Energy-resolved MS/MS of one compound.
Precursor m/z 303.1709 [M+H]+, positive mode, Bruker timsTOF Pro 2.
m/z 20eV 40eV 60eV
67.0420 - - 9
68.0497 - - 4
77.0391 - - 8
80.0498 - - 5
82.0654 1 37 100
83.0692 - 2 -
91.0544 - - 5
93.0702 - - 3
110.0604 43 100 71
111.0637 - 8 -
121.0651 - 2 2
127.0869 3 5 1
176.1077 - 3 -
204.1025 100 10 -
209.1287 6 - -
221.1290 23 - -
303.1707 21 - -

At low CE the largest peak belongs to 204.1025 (C12H14NO2+); by high CE, 82.0654 (C5H8N+) is largest.
Q: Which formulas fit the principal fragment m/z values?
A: 221.1290 C12H17N2O2+, 204.1025 C12H14NO2+, 110.0604 C6H8NO+, 82.0654 C5H8N+
Q: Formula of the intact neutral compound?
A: C17H22N2O3
Q: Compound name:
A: N-[5-oxo-1-(2-phenoxyethyl)pyrrolidin-3-yl]cyclobutanecarboxamide
Q: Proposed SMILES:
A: O=C(NC1CC(=O)N(CCOc2ccccc2)C1)C1CCC1
